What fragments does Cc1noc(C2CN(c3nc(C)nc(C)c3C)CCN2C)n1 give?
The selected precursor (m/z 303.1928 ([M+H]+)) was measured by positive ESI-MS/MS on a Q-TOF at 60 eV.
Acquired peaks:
s [over 30%] at m/z 150.104 [C8H12N3+]; 162.104 [C9H12N3+].
m [5 to 30%] at m/z 82.066 [C5H8N+]; 109.077 [C6H9N2+]; 138.104 [C7H12N3+]; 148.088 [C8H10N3+]; 121.077 [C7H9N2+]; 123.093 [C7H11N2+]; 160.088 [C9H10N3+]; 97.077 [C5H9N2+]; 80.050 [C5H6N+]; 191.130 [C10H15N4+]; 176.119 [C10H14N3+]; 137.107; 164.119 [C9H14N3+]; 161.097.
w [up to 5%] at m/z 94.066; 107.061 [C6H7N2+]; 135.093 [C8H11N2+].
Ion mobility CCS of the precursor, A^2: 167.5
